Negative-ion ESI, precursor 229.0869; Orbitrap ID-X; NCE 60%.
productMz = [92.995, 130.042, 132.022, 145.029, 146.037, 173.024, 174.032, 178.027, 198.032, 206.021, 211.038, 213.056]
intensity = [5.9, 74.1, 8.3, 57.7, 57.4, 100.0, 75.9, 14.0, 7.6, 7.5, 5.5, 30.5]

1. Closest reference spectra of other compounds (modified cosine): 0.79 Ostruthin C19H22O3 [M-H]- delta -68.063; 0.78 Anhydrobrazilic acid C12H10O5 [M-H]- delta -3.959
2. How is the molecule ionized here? [M-H]-
3. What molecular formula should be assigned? C14H14O3
4. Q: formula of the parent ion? C14H13O3-
5. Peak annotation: 174.032 C10H6O3-; 173.024 C10H5O3-; 130.042 C9H6O-
6. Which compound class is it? Coumarins and derivatives / Hydroxycoumarins
7. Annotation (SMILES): c1(CC=C(C)C)cc2ccc(=O)oc2cc1O
8. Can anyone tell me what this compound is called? Demethylsuberosin
9. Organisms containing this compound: Angelica gigas, Brosimum rubescens, among others
